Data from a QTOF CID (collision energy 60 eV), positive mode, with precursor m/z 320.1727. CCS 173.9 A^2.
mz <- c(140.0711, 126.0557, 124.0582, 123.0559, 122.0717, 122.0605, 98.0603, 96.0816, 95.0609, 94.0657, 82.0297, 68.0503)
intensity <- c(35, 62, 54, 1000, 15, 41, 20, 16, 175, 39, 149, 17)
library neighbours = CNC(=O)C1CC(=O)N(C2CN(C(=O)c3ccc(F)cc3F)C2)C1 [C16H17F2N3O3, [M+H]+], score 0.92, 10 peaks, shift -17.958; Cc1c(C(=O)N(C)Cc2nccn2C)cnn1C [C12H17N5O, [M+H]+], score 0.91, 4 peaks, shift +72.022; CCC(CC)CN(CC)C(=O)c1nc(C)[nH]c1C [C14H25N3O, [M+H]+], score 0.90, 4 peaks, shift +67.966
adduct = [M+H]+
candidate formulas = C12H22FN5O4 (-0.5 ppm), C15H21N5O3 (+3.1 ppm), C9H22N9O2P (+6.3 ppm); 21 CHNOPSFCl formulas within 10 ppm
formula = C15H21N5O3
smiles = Cc1[nH]c(C)nc1C(=O)N1CC(N2CC(C(=O)NC)CC2=O)C1
